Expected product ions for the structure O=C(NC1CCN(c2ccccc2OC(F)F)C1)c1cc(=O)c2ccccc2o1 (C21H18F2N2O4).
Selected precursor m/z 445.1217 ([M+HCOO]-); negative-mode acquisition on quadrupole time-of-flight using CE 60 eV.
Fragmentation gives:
- 77.038 (57) "C6H5-"
- 77.041 (64)
- 101.039 (271) "C8H5-"
- 117.037 (29)
- 145.030 (999) "C9H5O2-"
